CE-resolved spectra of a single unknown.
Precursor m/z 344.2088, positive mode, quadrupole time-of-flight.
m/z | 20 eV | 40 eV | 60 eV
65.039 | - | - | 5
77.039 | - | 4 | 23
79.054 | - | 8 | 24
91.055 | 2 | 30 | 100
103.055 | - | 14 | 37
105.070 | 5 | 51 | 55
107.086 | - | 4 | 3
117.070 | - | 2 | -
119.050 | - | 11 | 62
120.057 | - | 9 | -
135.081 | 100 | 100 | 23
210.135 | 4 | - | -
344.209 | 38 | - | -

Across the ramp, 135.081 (C9H11O+) is the base peak at the low end and 91.055 (C7H7+) at the high end.
1. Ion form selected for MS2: [M+H]+
2. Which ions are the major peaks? 135.081 C9H11O+; 119.050 C8H7O+; 105.070 C8H9+; 103.055 C8H7+; 91.055 C7H7+; 79.054 C6H7+; 77.039 C6H5+
3. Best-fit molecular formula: C18H25N5O2
4. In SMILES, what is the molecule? COCc1ccc(Cn2nnnc2N2CC(C)OC3(CCC3)C2)cc1
